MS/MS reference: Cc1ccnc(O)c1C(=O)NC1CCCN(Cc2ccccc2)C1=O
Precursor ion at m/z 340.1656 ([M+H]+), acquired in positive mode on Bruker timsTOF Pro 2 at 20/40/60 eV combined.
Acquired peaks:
Major (above 30% of base peak): m/z 136.040 91.055
Moderate (5-30%): m/z 205.134 160.113 126.093 80.052 340.165
